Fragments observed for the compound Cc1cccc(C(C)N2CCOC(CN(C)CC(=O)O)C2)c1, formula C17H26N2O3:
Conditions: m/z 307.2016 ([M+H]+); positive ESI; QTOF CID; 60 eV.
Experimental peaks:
mz | 91.055 | 119.086 | 117.070 | 103.055 | 104.062 | 77.039 | 115.055 | 93.070 | 79.055 | 74.061 | 102.053
intensity | 100 | 70 | 52 | 27 | 24 | 21 | 16 | 10 | 6 | 5 | 3
CCS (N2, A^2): 174.7
